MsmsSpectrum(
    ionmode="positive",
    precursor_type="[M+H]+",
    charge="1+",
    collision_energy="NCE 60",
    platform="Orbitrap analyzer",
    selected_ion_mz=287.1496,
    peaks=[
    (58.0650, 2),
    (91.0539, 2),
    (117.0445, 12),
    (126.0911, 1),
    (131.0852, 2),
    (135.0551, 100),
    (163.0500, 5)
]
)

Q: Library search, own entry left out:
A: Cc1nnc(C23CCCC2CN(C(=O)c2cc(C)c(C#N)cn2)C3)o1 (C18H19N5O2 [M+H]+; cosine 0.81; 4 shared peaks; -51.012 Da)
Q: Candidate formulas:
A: C10H19ClN8 (+0.7 ppm), C11H23FO7 (-1.6 ppm), C15H18N4O2 (-2.3 ppm), C14H22O6 (+2.4 ppm), C8H18N10S (-4.7 ppm); 12 CHNOPSFCl formulas within 5 ppm
Q: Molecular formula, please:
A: C15H18N4O2
Q: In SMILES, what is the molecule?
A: CN1CCOC2CN(C(=O)c3ccc4cc[nH]c4n3)CC21
